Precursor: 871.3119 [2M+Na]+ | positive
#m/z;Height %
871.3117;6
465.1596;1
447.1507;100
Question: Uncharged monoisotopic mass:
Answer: 424.1610
Question: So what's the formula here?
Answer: C21H23F3N2O4
Question: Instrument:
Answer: Bruker timsTOF Pro 2
Question: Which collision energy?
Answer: 20 eV
Question: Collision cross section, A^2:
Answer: 285.4
